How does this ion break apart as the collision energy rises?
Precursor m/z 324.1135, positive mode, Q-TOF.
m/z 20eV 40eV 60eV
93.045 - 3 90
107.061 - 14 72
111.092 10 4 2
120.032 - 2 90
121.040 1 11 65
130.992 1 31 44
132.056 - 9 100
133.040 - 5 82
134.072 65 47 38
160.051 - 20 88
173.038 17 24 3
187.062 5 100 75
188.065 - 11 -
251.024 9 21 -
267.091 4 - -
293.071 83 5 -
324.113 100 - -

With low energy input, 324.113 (C13H18N5O3S+) is the prominent product ion; with high energy input, 132.056 (C7H6N3+) is.
Ion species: [M+H]+. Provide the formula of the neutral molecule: C13H17N5O3S. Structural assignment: CNC(=O)c1cccnc1NS(=O)(=O)c1cn(C(C)C)cn1.
